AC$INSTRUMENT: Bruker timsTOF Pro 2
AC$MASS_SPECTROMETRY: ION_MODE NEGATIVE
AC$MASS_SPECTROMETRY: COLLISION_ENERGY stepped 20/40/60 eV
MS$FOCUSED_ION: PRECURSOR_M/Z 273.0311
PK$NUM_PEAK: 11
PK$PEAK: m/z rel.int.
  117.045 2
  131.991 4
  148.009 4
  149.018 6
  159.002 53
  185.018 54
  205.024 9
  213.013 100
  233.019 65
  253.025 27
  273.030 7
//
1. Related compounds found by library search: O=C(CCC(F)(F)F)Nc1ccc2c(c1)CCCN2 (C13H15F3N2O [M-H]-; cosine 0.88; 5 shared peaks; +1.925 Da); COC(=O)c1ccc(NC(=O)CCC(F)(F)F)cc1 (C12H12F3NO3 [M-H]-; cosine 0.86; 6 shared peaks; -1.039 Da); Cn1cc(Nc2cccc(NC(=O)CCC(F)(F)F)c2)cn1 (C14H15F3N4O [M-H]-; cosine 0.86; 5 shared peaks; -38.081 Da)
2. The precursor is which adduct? [M-H]-
3. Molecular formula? C11H9F3N2OS
4. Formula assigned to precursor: C11H8F3N2OS-
5. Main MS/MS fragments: 253.025 C11H7F2N2OS-, 233.019 C11H6FN2OS-, 213.013 C11H5N2OS-, 185.018 C10H5N2S-, 159.002 C8H3N2S-
6. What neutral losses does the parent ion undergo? FH (hydrogen fluoride) to 253.025
7. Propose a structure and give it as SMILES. c1(NC(=O)CCC(F)(F)F)ccc2sncc2c1
